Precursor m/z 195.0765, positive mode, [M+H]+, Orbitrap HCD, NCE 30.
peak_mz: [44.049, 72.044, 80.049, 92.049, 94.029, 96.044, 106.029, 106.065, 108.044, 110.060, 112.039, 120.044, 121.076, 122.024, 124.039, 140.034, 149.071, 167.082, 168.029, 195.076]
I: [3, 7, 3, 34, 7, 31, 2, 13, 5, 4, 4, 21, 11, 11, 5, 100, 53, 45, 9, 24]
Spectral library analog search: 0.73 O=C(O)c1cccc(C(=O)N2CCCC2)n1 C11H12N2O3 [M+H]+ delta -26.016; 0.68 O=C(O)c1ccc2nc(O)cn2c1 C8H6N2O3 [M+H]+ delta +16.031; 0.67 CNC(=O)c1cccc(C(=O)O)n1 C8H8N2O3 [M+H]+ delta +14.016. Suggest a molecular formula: C9H10N2O3. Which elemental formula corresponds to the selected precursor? C9H11N2O3+. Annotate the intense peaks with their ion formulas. 167.082 C8H11N2O2+, 149.071 C8H9N2O+, 92.049 C6H6N+. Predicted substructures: carboxylic acid, amide, pyridine. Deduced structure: CN(C)C(=O)c1cccc(C(=O)O)n1.
